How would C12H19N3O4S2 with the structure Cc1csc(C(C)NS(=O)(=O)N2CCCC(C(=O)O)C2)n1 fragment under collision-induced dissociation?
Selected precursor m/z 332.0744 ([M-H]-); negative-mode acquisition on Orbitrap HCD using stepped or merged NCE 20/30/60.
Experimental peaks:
mass & Abundance & assignment \\
63.962 & 113 & O2S- \\
64.970 & 75 & HO2S- \\
80.965 & 29 &  \\
98.006 & 91 & C4H4NS- \\
110.061 & 168 & C6H8NO- \\
128.071 & 999 & C6H10NO2- \\
148.043 & 104 & C5H10NO2S- \\
190.017 & 420 & C6H8NO4S- \\
252.117 & 111 &  \\
332.074 & 269 & C12H18N3O4S2- \\
